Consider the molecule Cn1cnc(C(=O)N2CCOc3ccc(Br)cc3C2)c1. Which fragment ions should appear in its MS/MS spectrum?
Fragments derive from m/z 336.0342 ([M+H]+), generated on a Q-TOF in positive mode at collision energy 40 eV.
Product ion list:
strong (>30%): 152.083 109.040
medium (5-30%): 108.056
weak (<5%): 81.046
